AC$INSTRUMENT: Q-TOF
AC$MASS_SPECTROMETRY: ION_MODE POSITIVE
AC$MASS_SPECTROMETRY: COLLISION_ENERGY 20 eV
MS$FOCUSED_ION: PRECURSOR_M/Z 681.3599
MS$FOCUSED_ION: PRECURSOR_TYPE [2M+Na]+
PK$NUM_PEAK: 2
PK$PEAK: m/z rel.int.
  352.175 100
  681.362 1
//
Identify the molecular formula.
C17H23N5O2
